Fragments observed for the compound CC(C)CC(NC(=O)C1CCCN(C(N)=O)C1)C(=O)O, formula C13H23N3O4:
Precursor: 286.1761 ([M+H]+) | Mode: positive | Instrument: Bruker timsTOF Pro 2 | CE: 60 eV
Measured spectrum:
| m/z | rel. int. | ion |
|---|---|---|
| 70.029 | 2 | C3H4NO+ |
| 77.038 | 3 | C6H5+ |
| 80.051 | 4 | C5H6N+ |
| 82.029 | 3 | C4H4NO+ |
| 82.065 | 8 | C5H8N+ |
| 84.081 | 100 | C5H10N+ |
| 93.057 | 4 | C6H7N+ |
| 94.066 | 18 | C6H8N+ |
| 98.060 | 4 | C5H8NO+ |
| 110.060 | 8 | C6H8NO+ |
| 112.076 | 20 | C6H10NO+ |
| 139.088 | 13 | C7H11N2O+ |
CCS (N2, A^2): 168.3
